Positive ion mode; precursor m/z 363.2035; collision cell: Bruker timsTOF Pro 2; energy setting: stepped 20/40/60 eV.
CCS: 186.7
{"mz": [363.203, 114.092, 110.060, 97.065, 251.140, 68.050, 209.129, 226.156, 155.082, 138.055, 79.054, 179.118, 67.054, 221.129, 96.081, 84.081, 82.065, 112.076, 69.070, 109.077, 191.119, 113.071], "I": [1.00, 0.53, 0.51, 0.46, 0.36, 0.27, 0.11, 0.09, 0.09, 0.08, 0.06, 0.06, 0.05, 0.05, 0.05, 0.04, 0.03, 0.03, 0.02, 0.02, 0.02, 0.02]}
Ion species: [M+H]+. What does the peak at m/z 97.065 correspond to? C6H9O+. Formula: C18H26N4O4. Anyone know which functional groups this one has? amide. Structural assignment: Cc1noc(C)c1CC(=O)NC(c1nc(C(C)C)no1)C1CCOCC1.
